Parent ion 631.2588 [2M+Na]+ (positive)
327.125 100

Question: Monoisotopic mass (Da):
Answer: 304.1358
Question: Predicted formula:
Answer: C15H20N4OS
Question: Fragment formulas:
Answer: 327.125 C15H20N4NaOS+
Question: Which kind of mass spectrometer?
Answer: Bruker timsTOF Pro 2
Question: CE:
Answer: 40 eV
Question: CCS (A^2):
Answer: 237.5
